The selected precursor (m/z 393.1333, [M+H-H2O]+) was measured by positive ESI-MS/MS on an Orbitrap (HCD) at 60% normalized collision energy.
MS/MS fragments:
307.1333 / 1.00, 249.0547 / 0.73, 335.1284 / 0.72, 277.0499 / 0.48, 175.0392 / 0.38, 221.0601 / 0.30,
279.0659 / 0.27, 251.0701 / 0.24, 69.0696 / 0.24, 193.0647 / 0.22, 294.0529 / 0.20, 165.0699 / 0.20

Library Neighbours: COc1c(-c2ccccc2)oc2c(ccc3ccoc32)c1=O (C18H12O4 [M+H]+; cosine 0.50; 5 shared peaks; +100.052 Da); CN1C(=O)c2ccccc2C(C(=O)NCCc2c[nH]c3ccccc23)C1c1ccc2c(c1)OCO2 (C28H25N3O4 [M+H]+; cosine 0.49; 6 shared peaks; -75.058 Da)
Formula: C23H22O7
Fragments: 335.1284 C21H19O4+; 307.1333 C20H19O3+; 279.0659 C17H11O4+; 277.0499 C17H9O4+; 251.0701 C16H11O3+; 249.0547 C16H9O3+; 175.0392 C10H7O3+; 69.0696 C5H9+
Diagnostic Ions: 69.0696 = prenyl cation
Np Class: Shikimates and Phenylpropanoids; Isoflavonoids; Rotenoids
Groups: ketone, alcohol, methoxy, benzene ring, prenyl
Name: Usararotenoid C
Smiles: COc1ccc2c(c1CC=C(C)C)OC1COc3cc4c(cc3C1(O)C2=O)OCO4
Reported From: Millettia usaramensis
